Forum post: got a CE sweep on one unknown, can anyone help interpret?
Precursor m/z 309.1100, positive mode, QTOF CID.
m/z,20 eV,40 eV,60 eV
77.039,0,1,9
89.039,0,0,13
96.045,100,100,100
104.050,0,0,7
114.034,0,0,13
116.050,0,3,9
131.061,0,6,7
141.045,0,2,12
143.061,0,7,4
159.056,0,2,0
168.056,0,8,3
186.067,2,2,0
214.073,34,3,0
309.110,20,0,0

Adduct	[M+H]+
Fragments	214.073 C10H8N5O+; 96.045 C5H6NO+
Formula	C15H12N6O2
Smiles	Cc1cnc(Cn2cnc3c(nnn3-c3ccccc3)c2=O)o1
